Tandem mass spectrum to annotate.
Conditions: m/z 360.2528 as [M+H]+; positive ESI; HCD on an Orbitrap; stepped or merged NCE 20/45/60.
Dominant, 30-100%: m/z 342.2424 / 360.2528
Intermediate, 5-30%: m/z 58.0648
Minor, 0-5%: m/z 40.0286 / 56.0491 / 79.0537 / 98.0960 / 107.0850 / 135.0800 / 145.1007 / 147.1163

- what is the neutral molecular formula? C22H33NO3
- Putative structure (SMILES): C=C1C2CC3(C1O)C1CC4C5(C)CCC(O)C4(C1N(CC)C5)C3CC2O
- Which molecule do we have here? 12-epi-Napelline
